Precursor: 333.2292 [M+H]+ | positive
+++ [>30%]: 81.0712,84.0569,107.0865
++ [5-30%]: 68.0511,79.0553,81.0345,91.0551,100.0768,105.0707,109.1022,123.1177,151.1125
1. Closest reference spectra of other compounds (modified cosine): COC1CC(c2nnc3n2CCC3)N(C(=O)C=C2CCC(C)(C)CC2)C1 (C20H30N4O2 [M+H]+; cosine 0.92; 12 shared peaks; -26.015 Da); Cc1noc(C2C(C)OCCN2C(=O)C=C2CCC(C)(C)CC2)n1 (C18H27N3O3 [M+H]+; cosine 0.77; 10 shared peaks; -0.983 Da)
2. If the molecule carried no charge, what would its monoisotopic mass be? 332.2212
3. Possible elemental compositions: C18H28N4O2 (+2.1 ppm), C17H33ClN2O2 (-3.4 ppm), C17H32O6 (+6.1 ppm), C15H32N4O2S (-8.0 ppm), C16H27F3N4 (+9.5 ppm); 14 CHNOPSFCl formulas within 10 ppm
4. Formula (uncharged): C18H28N4O2
5. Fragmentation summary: 107.0865 C8H11+, 84.0569 C3H6N3+, 81.0712 C6H9+
6. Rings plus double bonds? 7
7. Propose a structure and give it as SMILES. COC1CC(c2nncn2C)N(C(=O)C=C2CCC(C)(C)CC2)C1
8. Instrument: Bruker timsTOF Pro 2
9. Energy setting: 60 eV
10. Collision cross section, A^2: 190.3
